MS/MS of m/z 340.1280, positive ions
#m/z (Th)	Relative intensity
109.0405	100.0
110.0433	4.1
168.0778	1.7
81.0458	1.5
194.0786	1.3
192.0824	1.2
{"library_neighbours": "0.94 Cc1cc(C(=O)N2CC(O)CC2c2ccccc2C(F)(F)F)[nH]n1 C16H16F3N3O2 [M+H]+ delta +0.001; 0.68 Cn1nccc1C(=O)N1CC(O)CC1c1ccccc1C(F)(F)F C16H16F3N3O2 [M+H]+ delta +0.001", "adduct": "[M+H]+", "candidate_formulas": "C8H21ClF3N7S (-3.7 ppm), C16H16F3N3O2 (+3.7 ppm), C14H21N5OS2 (+5.8 ppm), C11H17ClF3N7 (+6.2 ppm); 61 CHNOPSFCl formulas within 10 ppm", "formula": "C16H16F3N3O2", "smiles": "c1c(C(=O)N2CC(O)CC2c2ccccc2C(F)(F)F)ncn1C", "instrument": "Bruker timsTOF Pro 2", "collision_energy": "40 eV", "ccs": "168.8"}
